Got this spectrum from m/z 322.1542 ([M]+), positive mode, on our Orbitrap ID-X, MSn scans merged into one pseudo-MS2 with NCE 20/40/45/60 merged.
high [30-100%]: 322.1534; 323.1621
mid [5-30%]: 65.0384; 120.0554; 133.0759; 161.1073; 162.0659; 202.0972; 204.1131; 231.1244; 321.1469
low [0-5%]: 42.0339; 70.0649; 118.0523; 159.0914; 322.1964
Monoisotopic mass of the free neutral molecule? 322.1542
Formula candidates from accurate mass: C14H27FN2OS2 (-0.4 ppm), C17H18N6O (+1.7 ppm), C13H23FN2O6 (+2.3 ppm), C16H22F4O2 (-2.6 ppm), C17H26N2S2 (+3.1 ppm); 21 CHNOPSFCl formulas within 5 ppm
So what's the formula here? C17H18N6O
What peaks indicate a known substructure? 70.0649 = pyrrolinium (proline/pyrrolidine immonium)
Can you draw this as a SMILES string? O=C(NCc1ccnc(N2CCCC2)c1)c1ccc2nccn2n1
